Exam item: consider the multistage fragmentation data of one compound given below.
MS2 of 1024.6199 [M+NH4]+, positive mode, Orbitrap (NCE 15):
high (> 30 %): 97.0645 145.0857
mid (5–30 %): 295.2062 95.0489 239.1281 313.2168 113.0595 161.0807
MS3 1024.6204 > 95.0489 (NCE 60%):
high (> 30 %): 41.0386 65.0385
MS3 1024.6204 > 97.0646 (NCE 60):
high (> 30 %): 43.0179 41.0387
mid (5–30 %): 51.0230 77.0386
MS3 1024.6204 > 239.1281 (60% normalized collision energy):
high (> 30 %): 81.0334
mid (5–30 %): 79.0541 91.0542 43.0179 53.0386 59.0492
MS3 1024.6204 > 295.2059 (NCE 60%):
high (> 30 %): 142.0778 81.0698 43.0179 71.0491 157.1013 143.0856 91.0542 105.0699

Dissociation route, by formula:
C54H90NO17+ -(C48H83NO16)-> C6H7O+
C54H90NO17+ -(C48H81NO16)-> C6H9O+
C54H90NO17+ -(C41H71NO13)-> C13H19O4+
{"formula": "C54H86O17", "class": "Steroidal glycosides", "smiles": "CC=C(C)C(=O)OC1CC2C(CC=C3CC(OC4CC(OC)C(OC5CC(OC)C(OC6CC(OC)C(OC7CC(OC)C(O)C(C)O7)C(C)O6)C(C)O5)C(C)O4)CCC32C)C2(O)CCC(C(C)=O)C12C", "reported_from": "Hoodia gordonii"}
